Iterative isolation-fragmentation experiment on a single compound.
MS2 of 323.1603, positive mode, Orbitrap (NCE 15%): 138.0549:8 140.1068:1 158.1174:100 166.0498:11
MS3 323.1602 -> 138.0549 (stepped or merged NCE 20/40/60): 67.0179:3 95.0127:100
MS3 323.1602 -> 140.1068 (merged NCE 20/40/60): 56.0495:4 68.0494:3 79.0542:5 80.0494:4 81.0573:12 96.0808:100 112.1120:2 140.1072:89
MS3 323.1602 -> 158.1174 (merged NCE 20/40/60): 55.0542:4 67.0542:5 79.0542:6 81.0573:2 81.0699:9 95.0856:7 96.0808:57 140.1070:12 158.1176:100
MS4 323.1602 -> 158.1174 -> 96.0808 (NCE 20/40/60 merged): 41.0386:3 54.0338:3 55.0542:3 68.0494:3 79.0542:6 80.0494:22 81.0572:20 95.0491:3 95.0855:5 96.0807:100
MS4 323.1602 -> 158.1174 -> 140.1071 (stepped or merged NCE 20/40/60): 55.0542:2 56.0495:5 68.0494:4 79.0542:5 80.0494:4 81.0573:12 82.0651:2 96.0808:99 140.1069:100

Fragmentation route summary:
C16H23N2O5+ -(C9H15NO3)-> C7H8NO2+
C16H23N2O5+ -(C8H9NO4)-> C8H14NO+
C16H23N2O5+ -(C8H7NO3)-> C8H16NO2+ -(C2H6O2)-> C6H10N+
C16H23N2O5+ -(C8H7NO3)-> C8H16NO2+ -(H2O)-> C8H14NO+
Adduct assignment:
[M+H]+
Neutral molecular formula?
C16H22N2O5
SMILES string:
CC(NC(=O)c1ccco1)C(=O)N1CCCC(CCC(=O)O)C1
